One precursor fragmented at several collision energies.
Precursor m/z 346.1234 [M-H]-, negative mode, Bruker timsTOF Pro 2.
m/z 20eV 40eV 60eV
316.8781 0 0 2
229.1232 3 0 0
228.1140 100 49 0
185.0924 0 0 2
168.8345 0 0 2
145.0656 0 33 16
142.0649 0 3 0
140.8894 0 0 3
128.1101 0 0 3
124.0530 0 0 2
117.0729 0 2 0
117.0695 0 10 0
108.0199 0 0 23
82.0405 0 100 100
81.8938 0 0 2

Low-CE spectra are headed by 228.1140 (C13H14N3O-); high-CE spectra are headed by 82.0405 (C3H4N3-).
Fragments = 228.1140 C13H14N3O-, 145.0656 C10H9O-, 117.0695 C9H9-, 108.0199 C4H2N3O-, 82.0405 C3H4N3-
Formula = C17H21N3O3S
Name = N-[1-(1,1-dioxo-1lambda6-thiolan-3-yl)-1H-pyrazol-5-yl]-3-(3-methylphenyl)propanamide
Smiles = Cc1cccc(CCC(=O)Nc2ccnn2C2CCS(=O)(=O)C2)c1
